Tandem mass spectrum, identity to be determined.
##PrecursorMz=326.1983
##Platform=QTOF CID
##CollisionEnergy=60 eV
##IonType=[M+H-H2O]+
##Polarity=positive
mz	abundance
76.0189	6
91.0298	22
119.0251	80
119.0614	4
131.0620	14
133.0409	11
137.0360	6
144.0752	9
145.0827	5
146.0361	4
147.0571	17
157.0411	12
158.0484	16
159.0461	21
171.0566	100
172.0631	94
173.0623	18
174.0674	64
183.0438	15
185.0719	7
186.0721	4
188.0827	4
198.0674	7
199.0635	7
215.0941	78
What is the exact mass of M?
343.2008
Key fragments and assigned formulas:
174.0674 C9H8N3O+; 171.0566 C10H7N2O+; 91.0298 C5H3N2+
What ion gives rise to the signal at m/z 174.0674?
C9H8N3O+
Formula:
C18H25N5O2
Ring/double-bond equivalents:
9
Present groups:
amide; aniline nitrogen; pyridine; imidazole
Structure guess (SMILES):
CCn1ccnc1C1OCCC1C(=O)NCc1cccnc1N(C)C
